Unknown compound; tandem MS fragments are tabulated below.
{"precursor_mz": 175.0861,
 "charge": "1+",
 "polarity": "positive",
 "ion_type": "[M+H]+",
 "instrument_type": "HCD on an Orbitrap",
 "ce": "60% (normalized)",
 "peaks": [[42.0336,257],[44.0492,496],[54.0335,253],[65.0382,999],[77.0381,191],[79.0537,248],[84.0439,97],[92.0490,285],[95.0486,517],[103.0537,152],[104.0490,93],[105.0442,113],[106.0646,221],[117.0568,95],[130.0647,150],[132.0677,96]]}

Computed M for [M+H]+: 175.0861 - 1.0073 = 174.0788
There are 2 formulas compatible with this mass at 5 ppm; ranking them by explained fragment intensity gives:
C10H10N2O -2.8 ppm, 100%
C5H10F4N2 +4.7 ppm, 12%
In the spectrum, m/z 92.0490 is attributed to C6H6N+ from C10H10N2O, which C5H10F4N2 cannot reproduce.
Most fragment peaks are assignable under C10H10N2O, so it is kept (-2.8 ppm, RDBE 7).
Identify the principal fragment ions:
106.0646 C7H8N+, loss of C3H3NO
92.0490 C6H6N+, loss of C4H5NO
79.0537 C6H7+, loss of C4H4N2O
77.0381 C6H5+, loss of C4H6N2O; phenyl
54.0335 C3H4N+, loss of C7H7NO
44.0492 C2H6N+, loss of C8H5NO
42.0336 C2H4N+, loss of C8H7NO
Substructure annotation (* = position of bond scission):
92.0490 *N(*)c1ccccc1
79.0537 *c1ccccc1
77.0381 *c1ccccc1
54.0335 *CC(C)=N*
Everything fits edaravone, C10H10N2O, SMILES CC1=NN(c2ccccc2)C(=O)C1.
Biosynthetic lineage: Alkaloids / Anthranilic acid alkaloids
